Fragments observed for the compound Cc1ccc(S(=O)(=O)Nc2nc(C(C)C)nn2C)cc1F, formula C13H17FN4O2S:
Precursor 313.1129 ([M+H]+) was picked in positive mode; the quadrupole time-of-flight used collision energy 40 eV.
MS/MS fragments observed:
mz:70.066, I:4
mz:112.088, I:10
mz:125.083, I:18
mz:139.099, I:100
mz:140.106, I:57
Ion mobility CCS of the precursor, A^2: 172.0
